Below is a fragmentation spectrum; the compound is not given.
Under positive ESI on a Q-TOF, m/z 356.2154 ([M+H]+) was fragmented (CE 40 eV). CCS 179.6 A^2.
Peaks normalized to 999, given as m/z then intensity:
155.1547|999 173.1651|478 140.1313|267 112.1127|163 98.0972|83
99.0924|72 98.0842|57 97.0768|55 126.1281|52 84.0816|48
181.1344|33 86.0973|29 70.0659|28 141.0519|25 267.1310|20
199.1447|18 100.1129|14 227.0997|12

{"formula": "C18H27F2N3O2", "smiles": "CC1CN(CC(C)(C)O)CCN1C(=O)NCCc1cc(F)ccc1F"}
